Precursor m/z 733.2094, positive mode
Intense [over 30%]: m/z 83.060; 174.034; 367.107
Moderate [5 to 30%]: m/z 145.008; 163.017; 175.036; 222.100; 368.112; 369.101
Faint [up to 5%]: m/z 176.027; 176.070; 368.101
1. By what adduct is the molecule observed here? [2M+H]+
2. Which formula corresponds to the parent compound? C15H18N4O5S
3. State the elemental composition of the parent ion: C30H37N8O10S2+
4. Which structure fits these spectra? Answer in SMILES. Cn1cnc(S(=O)(=O)NCC(=O)Nc2ccc3c(c2)OCCCO3)c1
5. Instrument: Bruker timsTOF Pro 2
6. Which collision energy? 60 eV
7. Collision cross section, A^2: 244.3
